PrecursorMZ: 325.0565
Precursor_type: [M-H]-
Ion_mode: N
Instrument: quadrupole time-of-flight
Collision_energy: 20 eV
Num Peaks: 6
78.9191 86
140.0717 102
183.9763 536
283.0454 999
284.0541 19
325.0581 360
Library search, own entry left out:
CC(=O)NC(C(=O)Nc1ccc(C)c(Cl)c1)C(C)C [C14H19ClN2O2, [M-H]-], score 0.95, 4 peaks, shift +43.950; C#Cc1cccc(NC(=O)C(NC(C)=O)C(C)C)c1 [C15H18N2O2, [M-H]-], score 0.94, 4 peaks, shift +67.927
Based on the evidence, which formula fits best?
C14H19BrN2O2
Assign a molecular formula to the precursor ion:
C14H18BrN2O2-
Which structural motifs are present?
amide, benzene ring, aryl bromide
Compound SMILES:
CC(=O)NC(C(=O)Nc1ccc(Br)c(C)c1)C(C)C
Chemical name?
N-(4-bromo-3-methylphenyl)-2-acetamido-3-methylbutanamide
